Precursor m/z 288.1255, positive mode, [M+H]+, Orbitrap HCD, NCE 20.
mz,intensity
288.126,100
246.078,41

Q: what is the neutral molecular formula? C14H14FN5O
Which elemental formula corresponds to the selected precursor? C14H15FN5O+
In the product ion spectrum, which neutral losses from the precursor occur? C3H6 (propene) to 246.078
Predicted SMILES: CC(C)Oc1ccc(-c2[nH]nc3ncnc(N)c23)cc1F
